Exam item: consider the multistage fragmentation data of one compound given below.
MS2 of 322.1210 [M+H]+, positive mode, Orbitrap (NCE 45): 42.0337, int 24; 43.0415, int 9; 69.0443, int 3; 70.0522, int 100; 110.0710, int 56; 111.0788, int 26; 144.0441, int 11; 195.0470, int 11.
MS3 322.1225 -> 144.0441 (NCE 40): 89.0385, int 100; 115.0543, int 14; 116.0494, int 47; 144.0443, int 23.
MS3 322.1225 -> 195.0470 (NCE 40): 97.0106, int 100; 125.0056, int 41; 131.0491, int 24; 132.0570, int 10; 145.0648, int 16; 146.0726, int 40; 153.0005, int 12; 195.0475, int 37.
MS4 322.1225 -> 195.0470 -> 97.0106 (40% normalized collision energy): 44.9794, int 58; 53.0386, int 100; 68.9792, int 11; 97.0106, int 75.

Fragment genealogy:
C15H20N3O3S+ -(C5H9N3O)-> C10H11O2S+ -(C5H6O2)-> C5H5S+
From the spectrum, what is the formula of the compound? C15H19N3O3S. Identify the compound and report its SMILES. Cc1n[nH]c(C)c1NS(=O)(=O)c1ccc2c(c1)CC(C)(C)O2.
